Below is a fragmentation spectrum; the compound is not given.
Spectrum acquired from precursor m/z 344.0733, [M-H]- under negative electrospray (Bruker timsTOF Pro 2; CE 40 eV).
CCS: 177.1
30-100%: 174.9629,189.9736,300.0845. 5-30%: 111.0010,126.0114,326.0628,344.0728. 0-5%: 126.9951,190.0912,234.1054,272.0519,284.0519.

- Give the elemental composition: C15H20ClNO4S
- Please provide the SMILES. O=C(O)CCCC1CCCCN1S(=O)(=O)c1ccc(Cl)cc1
